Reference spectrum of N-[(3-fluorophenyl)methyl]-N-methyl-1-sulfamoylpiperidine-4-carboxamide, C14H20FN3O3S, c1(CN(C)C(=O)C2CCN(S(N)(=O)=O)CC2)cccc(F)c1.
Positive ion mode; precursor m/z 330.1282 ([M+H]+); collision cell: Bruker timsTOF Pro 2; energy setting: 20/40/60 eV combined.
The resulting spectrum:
# mz	RelativeIntensity	Annotation
82.0654	46	C5H8N+
109.0452	100	C7H6F+
112.0760	21	C6H10NO+
140.0876	24	C8H11FN+
163.0540	30
191.0491	30
313.1026	34	C14H18FN2O3S+
330.1288	33	C14H21FN3O3S+
CCS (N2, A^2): 174.3
